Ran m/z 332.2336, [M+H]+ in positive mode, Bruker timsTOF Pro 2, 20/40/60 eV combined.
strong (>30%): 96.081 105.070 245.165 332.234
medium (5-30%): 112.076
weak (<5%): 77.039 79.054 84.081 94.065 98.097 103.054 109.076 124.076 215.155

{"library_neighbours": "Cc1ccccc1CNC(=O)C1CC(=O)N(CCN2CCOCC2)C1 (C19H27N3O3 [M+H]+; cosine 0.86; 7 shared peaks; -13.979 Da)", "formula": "C19H29N3O2", "fragments": "245.165 C15H21N2O+; 112.076 C6H10NO+; 105.070 C8H9+; 96.081 C6H10N+; 77.039 C6H5+", "neutral_losses": "C4H9NO (morpholine) to 245.165", "groups": "amide; tertiary amine; benzene ring; piperidine; morpholine", "smiles": "N1(CC(=O)NCc2cccc(C)c2)CCCC(N2CCOCC2)C1"}
